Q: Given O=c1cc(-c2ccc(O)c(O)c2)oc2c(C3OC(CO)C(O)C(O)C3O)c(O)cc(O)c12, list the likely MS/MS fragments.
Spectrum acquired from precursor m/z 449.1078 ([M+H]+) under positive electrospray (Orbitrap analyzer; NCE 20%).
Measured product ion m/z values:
high | 449.108 [C21H21O11+] 431.097 [C21H19O10+]
mid | 329.065 [C17H13O7+] 413.087 [C21H17O9+] 383.076 [C20H15O8+] 353.065 [C19H13O7+]
low | 395.076 [C21H15O8+] 299.055 [C16H11O6+] 359.076 [C18H15O8+]
